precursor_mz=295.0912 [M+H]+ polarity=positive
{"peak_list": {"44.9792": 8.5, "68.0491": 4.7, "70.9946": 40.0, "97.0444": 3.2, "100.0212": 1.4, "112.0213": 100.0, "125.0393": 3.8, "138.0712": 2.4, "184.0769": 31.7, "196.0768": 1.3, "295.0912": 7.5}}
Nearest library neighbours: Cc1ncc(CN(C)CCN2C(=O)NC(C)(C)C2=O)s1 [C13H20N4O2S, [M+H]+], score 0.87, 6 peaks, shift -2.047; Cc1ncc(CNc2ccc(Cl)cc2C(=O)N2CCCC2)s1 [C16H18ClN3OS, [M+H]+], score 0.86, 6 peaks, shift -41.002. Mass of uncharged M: 294.0838. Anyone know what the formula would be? C14H15FN2O2S. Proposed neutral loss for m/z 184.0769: C5H5NS. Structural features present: carboxylic acid; tertiary amine; benzene ring; thiazole; aryl fluoride. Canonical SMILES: Cc1ncc(CN(C)C(C(=O)O)c2ccccc2F)s1. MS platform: Orbitrap ID-X. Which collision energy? merged NCE 15/20/60.
